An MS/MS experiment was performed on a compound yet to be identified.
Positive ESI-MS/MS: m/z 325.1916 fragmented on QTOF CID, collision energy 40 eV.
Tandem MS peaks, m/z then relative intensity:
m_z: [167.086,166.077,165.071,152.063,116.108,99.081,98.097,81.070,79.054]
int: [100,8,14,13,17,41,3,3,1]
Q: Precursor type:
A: [M+H]+
Q: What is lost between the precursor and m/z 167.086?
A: C7H14N2O2
Q: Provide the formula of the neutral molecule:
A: C20H24N2O2
Q: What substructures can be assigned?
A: urea; benzene ring
Q: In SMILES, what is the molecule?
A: CC(NC(=O)NC(c1ccccc1)c1ccccc1)C1CCCO1
